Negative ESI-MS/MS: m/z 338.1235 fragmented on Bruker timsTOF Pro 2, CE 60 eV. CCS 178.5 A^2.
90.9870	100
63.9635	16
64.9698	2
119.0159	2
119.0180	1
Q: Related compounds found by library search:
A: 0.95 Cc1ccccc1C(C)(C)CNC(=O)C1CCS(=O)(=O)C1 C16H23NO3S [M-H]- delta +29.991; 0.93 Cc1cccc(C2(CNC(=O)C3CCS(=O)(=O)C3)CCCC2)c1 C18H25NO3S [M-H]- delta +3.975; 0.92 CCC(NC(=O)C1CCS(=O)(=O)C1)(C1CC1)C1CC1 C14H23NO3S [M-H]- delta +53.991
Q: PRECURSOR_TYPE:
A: [M-H]-
Q: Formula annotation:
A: C17H22FNO3S
Q: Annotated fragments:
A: 90.9870 C2H3O2S-, 63.9635 O2S-
Q: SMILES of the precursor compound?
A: O=C(NCC1(c2ccc(F)cc2)CCCC1)C1CCCS1(=O)=O
